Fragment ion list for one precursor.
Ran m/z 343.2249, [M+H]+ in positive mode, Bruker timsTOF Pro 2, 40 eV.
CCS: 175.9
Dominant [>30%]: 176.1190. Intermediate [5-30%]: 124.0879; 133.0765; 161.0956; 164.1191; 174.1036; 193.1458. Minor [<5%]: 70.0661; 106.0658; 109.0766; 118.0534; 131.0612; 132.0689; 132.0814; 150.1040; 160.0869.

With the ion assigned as [M+H]+, the free molecule has mass 343.2249 - 1.0073 = 342.2176.
For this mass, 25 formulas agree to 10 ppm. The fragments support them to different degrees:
C15H27FN6O2 -1.0 ppm, 94%
C18H26N6O +2.4 ppm, 97%
C16H31N4O2P -2.5 ppm, 94%
C15H30N6OS -7.5 ppm, 93%
Taking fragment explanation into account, C18H26N6O ranks highest (+2.4 ppm; RDBE 9).
Which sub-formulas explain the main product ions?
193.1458 C10H17N4+, loss of C8H10N2O
176.1190 C10H14N3+, loss of C8H13N3O
174.1036 C10H12N3+, loss of C8H15N3O
164.1191 C9H14N3+, loss of C9H13N3O
133.0765 C8H9N2+, loss of C10H18N4O
132.0689 C8H8N2+, loss of C10H19N4O
124.0879 C6H10N3+, loss of C12H17N3O
109.0766 C6H9N2+, loss of C12H18N4O
Structure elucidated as Cc1c(CCC(=O)N2CCCC2c2ccc(N(C)C)nn2)cnn1C; its formula is C18H26N6O.
